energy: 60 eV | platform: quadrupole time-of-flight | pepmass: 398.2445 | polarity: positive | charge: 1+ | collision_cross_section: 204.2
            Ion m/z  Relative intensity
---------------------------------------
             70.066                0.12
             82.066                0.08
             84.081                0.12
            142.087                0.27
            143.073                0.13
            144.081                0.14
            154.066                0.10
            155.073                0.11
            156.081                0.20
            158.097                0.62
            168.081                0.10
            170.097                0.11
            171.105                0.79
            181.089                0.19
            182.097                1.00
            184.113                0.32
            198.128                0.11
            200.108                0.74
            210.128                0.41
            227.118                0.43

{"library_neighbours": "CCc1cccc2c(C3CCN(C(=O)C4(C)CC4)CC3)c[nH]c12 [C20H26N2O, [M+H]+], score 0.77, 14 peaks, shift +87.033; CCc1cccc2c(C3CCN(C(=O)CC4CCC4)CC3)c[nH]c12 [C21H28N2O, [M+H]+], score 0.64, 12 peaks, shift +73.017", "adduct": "[M+H]+", "candidate_formulas": "C23H31N3O3 (+1.7 ppm), C18H40ClN3S2 (+5.0 ppm), C19H35N5S2 (+9.7 ppm); 49 CHNOPSFCl formulas within 10 ppm", "formula": "C23H31N3O3", "precursor_ion": "C23H32N3O3+", "smiles": "CCc1cccc2c(C3CCN(C(=O)C4CCCN(C(=O)OC)C4)CC3)c[nH]c12"}
